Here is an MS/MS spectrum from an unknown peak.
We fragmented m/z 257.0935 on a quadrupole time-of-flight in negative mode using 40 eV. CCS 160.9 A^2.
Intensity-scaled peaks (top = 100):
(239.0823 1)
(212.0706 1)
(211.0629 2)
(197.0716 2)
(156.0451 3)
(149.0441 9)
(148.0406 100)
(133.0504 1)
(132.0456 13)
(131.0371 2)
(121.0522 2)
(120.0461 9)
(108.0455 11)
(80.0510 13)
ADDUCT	[M-H]-
NEUTRAL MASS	258.1004
PRECURSOR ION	C14H13N2O3-
FRAGMENTS	148.0406 C8H6NO2-, 132.0456 C8H6NO-, 80.0510 C5H6N-
FORMULA	C14H14N2O3
RDBE	9
GROUPS	amide, phenol, benzene ring, pyridine
SMILES	Cc1cccc(NC(=O)c2ccn(C)c(=O)c2)c1O
